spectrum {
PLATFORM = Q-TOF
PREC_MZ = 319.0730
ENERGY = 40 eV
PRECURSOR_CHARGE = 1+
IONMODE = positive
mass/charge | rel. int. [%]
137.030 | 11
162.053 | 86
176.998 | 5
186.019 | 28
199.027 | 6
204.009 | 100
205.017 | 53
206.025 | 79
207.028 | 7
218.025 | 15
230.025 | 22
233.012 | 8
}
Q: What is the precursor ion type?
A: [M+H]+
Q: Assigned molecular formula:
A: C13H13F3N2O2S
Q: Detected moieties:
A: amide; methoxy; nitrile; thioether; benzene ring; trifluoromethyl
Q: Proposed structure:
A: COCC(=O)Nc1cc(C(F)(F)F)ccc1SCCC#N
